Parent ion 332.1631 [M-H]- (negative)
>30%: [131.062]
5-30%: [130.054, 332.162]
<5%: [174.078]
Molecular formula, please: C18H19N7
What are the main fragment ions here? 131.062 C8H7N2-; 130.054 C8H6N2-
Molecular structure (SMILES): Cc1ccn(-c2ccc(NCCn3c(C)nc4ccccc43)nn2)n1
Which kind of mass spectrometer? Bruker timsTOF Pro 2
Collision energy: stepped 20/40/60 eV
Collision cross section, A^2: 199.3
